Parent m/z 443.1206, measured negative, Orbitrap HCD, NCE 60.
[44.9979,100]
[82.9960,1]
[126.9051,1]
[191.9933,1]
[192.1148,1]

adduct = [M+HCOO]-
formula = C17H20F2N4O3S
precursor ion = C18H21F2N4O5S-
groups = amide, sulfonamide, benzene ring, imidazole, aryl fluoride
smiles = CCC(=O)NCc1nc2c(n1C)CN(S(=O)(=O)c1ccc(F)cc1F)CC2
name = N-{[5-(2,4-DIFLUOROBENZENESULFONYL)-3-METHYL-3H,4H,5H,6H,7H-IMIDAZO[4,5-C]PYRIDIN-2-YL]METHYL}PROPANAMIDE
